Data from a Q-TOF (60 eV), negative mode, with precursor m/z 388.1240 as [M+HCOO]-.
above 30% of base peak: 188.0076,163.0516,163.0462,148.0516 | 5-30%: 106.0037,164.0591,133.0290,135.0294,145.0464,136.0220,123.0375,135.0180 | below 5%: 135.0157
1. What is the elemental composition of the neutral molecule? C14H16F3N5O2
2. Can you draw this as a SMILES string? CCn1cc(C(=O)NC2CC(O)C2n2cccn2)c(C(F)(F)F)n1
